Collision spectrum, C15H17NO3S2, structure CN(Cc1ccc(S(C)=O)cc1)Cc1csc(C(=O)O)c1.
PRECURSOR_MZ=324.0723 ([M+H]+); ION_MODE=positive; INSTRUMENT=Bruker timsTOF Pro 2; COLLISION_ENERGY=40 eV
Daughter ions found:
(91.054 | 64) "C7H7+" | (97.011 | 657) "C5H5S+" | (122.021 | 64) | (125.005 | 999) "C6H5OS+" | (128.062 | 112) | (137.043 | 785) "C8H9S+" | (139.022 | 92) "C7H7OS+" | (141.001 | 248) "C6H5O2S+" | (141.036 | 60) "C7H9OS+" | (142.998 | 220) | (144.008 | 437) | (153.037 | 59) "C8H9OS+" | (166.068 | 145) "C9H12NS+" | (171.027 | 96) | (172.033 | 203) | (214.069 | 88) "C13H12NS+"
